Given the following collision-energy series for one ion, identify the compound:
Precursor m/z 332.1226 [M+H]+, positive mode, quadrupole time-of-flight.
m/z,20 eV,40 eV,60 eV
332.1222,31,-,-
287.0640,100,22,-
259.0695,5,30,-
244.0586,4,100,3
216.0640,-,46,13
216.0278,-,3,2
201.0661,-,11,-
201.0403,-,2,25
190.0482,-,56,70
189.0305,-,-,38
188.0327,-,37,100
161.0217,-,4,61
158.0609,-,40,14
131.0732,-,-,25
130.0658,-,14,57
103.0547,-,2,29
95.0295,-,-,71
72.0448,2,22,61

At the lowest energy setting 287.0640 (C12H10F3N2O3+) is the base peak; at the highest, 188.0327 (C8H5F3NO+) is.
What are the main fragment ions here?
287.0640 C12H10F3N2O3+; 259.0695 C11H10F3N2O2+; 244.0586 C11H9F3NO2+; 216.0640 C10H9F3NO+; 201.0661 C11H9N2O2+; 201.0403 C9H6F3NO+; 190.0482 C8H7F3NO+; 188.0327 C8H5F3NO+
What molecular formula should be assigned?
C14H16F3N3O3
Suggested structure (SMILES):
CN(C)C(=O)NC1CCN(c2cccc(OC(F)(F)F)c2)C1=O
